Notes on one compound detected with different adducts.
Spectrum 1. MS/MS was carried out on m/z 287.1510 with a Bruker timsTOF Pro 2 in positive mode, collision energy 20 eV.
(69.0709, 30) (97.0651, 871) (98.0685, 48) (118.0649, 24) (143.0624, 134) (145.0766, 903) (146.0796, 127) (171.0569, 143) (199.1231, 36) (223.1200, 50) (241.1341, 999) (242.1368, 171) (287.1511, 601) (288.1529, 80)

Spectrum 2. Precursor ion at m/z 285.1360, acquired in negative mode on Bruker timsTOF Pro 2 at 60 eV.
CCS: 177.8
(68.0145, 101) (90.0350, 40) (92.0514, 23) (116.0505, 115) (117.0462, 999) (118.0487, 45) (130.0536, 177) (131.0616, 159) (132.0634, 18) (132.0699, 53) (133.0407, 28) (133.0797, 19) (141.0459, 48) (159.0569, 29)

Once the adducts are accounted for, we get 286.1437 from 287.1510 as [M+H]+; 286.1433 from 285.1360 as [M-H]-.
formula: C15H18N4O2
fragments: from the [M+H]+ precursor, 143.0624 C9H7N2+; 97.0651 C6H9O+
smiles: n1nn(-c2ccc(NC(=O)C3CC3(C)C)cc2)cc1CO
name: (1S)-N-{4-[4-(hydroxymethyl)-1H-1,2,3-triazol-1-yl]phenyl}-2,2-dimethylcyclopropane-1-carboxamide
